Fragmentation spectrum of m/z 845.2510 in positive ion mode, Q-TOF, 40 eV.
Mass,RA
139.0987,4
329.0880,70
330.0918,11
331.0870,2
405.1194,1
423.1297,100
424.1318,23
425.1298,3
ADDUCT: [2M+H]+
FORMULA: C22H19FN4O2S
RDBE: 15
SMILES: c1cccc(OCc2c(C(=O)NCc3nnc4n3CCC4)sc3cccc(F)c23)c1
